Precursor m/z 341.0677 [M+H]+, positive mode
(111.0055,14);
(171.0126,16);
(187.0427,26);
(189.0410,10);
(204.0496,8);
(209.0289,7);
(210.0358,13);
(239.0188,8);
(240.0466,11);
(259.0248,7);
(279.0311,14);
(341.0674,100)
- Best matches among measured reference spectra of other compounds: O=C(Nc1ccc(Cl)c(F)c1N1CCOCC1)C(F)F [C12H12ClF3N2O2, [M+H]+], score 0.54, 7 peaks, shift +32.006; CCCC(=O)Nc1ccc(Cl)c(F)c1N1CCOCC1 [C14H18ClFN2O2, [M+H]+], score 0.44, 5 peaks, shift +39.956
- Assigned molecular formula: C13H13ClF4N2O2
- What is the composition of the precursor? C13H14ClF4N2O2+
- What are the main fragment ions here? 279.0311 C11H8ClF4N2+, 259.0248 C11H7ClF3N2+, 240.0466 C11H10ClFN2O+, 187.0427 C8H9ClFN2+, 111.0055 C3H2F3O+
- What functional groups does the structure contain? amide, aniline nitrogen, benzene ring, morpholine, trifluoromethyl, aryl fluoride, aryl chloride
- What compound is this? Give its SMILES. O=C(CC(F)(F)F)Nc1ccc(Cl)c(F)c1N1CCOCC1
- Instrument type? Bruker timsTOF Pro 2
- Energy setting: stepped 20/40/60 eV
- Collision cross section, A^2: 163.4
